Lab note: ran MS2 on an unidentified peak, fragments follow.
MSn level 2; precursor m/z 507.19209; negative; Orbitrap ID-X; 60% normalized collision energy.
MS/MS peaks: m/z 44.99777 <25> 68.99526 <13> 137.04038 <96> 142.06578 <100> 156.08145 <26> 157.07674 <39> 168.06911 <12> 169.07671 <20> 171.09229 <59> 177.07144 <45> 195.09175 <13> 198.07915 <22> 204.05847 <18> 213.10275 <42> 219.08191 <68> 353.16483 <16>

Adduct [M+HCOO]- -> M = 507.19209 - 44.9982 = 462.1939 Da
Only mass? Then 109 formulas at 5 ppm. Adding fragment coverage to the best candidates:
C20H24F2N8O3 -0.1 ppm, 98%
C28H28F2N2S -0.5 ppm, 96%
C21H28FN6O3P -1.2 ppm, 98%
C22H28ClFN6O2 -1.6 ppm, 98%
C25H26F4N2O2 +1.8 ppm, 100%
C20H24F2N8O3 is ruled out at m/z 68.99526, a fragment that C25H26F4N2O2 explains as CF3-.
Highest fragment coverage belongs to C25H26F4N2O2, which deviates by +1.8 ppm and has RDBE 12.
Assign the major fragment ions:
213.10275 C13H13N2O-, loss of C13H14F4O3
171.09229 C11H11N2-, loss of C15H16F4O4
169.07671 C11H9N2-, loss of C15H18F4O4
157.07674 C10H9N2-, loss of C16H18F4O4
156.08145 C11H10N-, loss of C15H17F4NO4
142.06578 C10H8N-, loss of C16H19F4NO4
137.04038 C8H6FO-, loss of C18H21F3N2O3
Portions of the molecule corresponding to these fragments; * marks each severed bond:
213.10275 *CC(*)(O)CNc1cccc2nc(C)ccc12
171.09229 *CNc1cccc2nc(C)ccc12
169.07671 *CNc1cccc2nc(C)ccc12
157.07674 *Nc1cccc2nc(C)ccc12
Class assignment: Quinolines and derivatives / Aminoquinolines and derivatives
Identified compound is Mapracorat; C25H26F4N2O2; Cc1ccc2c(NCC(O)(CC(C)(C)c3cc(F)cc4c3OCC4)C(F)(F)F)cccc2n1
